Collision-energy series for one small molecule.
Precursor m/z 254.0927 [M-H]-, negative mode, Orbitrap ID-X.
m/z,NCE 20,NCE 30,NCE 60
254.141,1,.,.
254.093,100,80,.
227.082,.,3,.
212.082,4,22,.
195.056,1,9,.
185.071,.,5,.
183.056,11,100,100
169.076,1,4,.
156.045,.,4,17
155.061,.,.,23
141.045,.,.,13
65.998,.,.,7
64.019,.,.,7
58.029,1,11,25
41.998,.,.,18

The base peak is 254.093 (C14H12N3O2-) when the collision energy is low and 183.056 (C11H7N2O-) when it is high.
Q: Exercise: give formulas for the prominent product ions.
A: 212.082 C12H10N3O-; 183.056 C11H7N2O-; 156.045 C10H6NO-; 155.061 C10H7N2-; 141.045 C9H5N2-; 58.029 C2H4NO-; 41.998 CNO-
Q: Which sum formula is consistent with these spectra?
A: C14H13N3O2
Q: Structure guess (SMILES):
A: CC(=O)N1CC(C#N)C2(C1)C(=O)Nc1ccccc12
